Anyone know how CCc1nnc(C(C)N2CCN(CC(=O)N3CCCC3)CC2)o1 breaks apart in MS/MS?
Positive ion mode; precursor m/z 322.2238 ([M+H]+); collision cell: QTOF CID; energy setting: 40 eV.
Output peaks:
mz_values: [125.1083, 224.1767, 112.1004, 195.1377, 82.0662, 111.0926, 84.0821, 153.1033, 97.0773, 155.1187, 181.1341]
intensity_values: [100, 60, 19, 9, 7, 7, 6, 6, 6, 5, 3]
assignment: ["C7H13N2+", "C12H22N3O+", "C6H12N2+", null, "C5H8N+", "C6H11N2+", "C5H10N+", "C8H13N2O+", "C5H9N2+", "C8H15N2O+", "C10H17N2O+"]
Collision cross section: 184.1
